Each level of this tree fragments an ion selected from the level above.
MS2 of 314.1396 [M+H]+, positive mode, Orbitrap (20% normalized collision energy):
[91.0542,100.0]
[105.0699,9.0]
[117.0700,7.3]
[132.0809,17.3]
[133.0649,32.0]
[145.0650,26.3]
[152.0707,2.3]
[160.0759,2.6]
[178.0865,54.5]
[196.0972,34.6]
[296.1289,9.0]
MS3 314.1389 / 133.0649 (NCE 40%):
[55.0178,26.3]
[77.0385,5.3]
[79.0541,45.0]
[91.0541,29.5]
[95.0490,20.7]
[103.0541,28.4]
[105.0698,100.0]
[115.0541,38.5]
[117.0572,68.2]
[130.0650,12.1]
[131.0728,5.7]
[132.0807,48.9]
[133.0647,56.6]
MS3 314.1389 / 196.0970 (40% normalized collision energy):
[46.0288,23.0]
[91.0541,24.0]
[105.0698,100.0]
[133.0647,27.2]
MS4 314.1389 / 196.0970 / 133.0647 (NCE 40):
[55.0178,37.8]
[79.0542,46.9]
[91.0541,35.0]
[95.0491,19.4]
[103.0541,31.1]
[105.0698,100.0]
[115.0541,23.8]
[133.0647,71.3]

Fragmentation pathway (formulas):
C18H20NO4+, minus C9H11NO3 gives C9H9O+
C18H20NO4+, minus C8H6O gives C10H14NO3+, minus CH5NO2 gives C9H9O+
Question: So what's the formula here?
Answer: C18H19NO4
Question: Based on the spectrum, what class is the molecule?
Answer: Phenylpropanoids and polyketides > Phenylpropanoic acids
Question: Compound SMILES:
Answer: c1cccc(CC(=O)N(O)CC(Cc2ccccc2)C(=O)O)c1
Question: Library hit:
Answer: CPA inhibitor
